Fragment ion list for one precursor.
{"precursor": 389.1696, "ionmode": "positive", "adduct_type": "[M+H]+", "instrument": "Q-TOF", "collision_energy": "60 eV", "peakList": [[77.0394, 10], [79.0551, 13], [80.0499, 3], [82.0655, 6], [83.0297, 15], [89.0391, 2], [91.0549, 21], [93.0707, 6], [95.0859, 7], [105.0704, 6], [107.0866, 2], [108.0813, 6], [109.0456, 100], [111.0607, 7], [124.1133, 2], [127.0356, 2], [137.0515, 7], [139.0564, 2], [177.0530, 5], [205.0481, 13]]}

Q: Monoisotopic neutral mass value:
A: 388.1610
Q: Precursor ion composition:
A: C18H24F3N2O4+
Q: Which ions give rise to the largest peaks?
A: 205.0481 C9H8F3O2+; 177.0530 C8H8F3O+; 108.0813 C7H10N+; 105.0704 C8H9+; 95.0859 C7H11+; 82.0655 C5H8N+; 80.0499 C5H6N+
Q: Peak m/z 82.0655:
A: C5H8N+
Q: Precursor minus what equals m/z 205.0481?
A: C9H16N2O2
Q: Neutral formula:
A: C18H23F3N2O4
Q: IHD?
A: 7
Q: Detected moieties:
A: alcohol; methoxy; urea; benzene ring; piperidine; trifluoromethyl
Q: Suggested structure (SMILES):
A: COc1cccc(OC(F)(F)F)c1CNC(=O)N1CCC(O)(C2CC2)CC1
